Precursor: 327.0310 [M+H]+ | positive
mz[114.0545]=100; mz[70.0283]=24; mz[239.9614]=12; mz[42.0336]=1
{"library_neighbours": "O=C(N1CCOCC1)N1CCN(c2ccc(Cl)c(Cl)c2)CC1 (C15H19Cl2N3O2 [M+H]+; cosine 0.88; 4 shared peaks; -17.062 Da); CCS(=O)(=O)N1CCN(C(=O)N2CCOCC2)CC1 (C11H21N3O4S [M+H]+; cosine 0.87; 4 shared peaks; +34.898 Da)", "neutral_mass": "326.0225", "formula": "C14H12Cl2N2O3", "fragments": "239.9614 C10H4Cl2NO2+, 114.0545 C5H8NO2+, 70.0283 C3H4NO+", "rdbe": "9", "smiles": "O=C(Oc1c(Cl)cc(Cl)c2cccnc12)N1CCOCC1", "instrument": "Orbitrap ID-X", "collision_energy": "30% (normalized)"}
